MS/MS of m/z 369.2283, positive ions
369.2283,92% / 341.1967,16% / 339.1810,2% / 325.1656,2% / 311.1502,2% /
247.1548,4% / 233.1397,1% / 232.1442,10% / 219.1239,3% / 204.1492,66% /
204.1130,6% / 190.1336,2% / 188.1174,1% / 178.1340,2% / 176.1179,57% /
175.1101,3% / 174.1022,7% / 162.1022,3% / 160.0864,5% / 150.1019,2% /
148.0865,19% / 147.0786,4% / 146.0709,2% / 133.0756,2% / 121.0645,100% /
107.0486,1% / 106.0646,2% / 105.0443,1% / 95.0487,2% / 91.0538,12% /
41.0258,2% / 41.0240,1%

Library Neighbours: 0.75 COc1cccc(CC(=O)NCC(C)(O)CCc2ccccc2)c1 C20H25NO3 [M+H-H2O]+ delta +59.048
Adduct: [M+H]+
Formula: C21H28N4O2
Fragments: 204.1492 C12H18N3+, 176.1179 C10H14N3+, 121.0645 C8H9O+
Rdbe: 10
Smiles: CCN(CC)c1ncc2c(n1)CCC(C(=O)NCc1cccc(OC)c1)C2
Name: 2-(DIETHYLAMINO)-N-[(3-METHOXYPHENYL)METHYL]-5,6,7,8-TETRAHYDROQUINAZOLINE-6-CARBOXAMIDE
Instrument: Orbitrap ID-X
Collision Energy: merged NCE 20/45/60
